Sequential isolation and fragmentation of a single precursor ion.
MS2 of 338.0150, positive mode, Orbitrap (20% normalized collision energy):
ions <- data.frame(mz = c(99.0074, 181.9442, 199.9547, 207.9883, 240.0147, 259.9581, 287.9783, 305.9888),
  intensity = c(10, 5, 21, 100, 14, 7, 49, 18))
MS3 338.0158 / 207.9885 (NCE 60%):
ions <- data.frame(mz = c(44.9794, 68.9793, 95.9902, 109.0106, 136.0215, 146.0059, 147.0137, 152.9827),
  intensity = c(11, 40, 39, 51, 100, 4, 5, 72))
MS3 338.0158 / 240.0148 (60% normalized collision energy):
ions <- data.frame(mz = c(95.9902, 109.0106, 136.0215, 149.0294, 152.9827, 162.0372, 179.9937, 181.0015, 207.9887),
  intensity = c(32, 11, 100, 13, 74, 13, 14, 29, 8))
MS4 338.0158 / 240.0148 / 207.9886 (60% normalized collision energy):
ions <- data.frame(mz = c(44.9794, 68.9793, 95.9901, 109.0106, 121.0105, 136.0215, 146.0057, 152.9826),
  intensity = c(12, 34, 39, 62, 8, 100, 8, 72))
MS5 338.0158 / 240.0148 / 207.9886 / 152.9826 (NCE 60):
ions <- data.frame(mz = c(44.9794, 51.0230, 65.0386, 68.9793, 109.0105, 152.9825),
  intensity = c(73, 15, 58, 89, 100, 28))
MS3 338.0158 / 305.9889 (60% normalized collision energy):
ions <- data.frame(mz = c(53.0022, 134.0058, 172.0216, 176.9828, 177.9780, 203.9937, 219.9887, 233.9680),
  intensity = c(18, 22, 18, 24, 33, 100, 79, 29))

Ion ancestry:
C14H12NO5S2+, minus C5H6O4 gives C9H6NOS2+
C14H12NO5S2+, minus C4H2O3 gives C10H10NO2S2+, minus CH4O gives C9H6NOS2+, minus C2HNO gives C7H5S2+
C14H12NO5S2+, minus CH4O gives C13H8NO4S2+
Adduct: [M+H]+
Formula: C14H11NO5S2
Class: Organoheterocyclic compounds > Bi- and oligothiophenes
Smiles: COC(=O)c1sc(-c2cccs2)cc1NC(=O)C=CC(=O)O
